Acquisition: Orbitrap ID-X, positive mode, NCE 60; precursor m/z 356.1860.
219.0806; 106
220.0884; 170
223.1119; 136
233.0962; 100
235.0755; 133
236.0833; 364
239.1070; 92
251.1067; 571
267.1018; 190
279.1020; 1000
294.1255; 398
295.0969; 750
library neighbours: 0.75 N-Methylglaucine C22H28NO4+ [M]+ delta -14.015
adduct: [M+H]+
neutral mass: 355.1784
candidate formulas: C21H25NO4 (+1.0 ppm), C14H31ClN3O3P (-1.2 ppm), C16H34ClNOS2 (+4.8 ppm); 20 CHNOPSFCl formulas within 5 ppm
formula: C21H25NO4
smiles: c12c(OC)c(OC)cc3c1C(Cc1cc(OC)c(OC)cc1-2)N(C)CC3
name: Glaucine
reported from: Glaucium flavum, Berberis integerrima, Berberis nummularia, among others
